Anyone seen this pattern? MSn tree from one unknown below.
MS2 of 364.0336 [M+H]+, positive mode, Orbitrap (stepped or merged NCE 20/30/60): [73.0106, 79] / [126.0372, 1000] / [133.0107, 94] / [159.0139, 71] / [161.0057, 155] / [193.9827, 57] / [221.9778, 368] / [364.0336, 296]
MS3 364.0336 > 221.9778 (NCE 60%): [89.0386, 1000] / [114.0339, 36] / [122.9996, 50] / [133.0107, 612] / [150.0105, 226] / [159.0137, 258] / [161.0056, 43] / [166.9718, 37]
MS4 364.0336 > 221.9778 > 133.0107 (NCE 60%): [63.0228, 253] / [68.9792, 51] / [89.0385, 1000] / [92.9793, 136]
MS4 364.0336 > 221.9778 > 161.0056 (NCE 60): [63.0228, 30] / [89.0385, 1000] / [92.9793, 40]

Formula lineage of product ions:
C16H15ClN3OS2+ -(C6H10N2S)-> C10H5ClNOS+ -(CClN)-> C9H5OS+
formula	C16H14ClN3OS2
smiles	Cc1csc(CCNC(=O)c2sc(Cl)nc2-c2ccccc2)n1
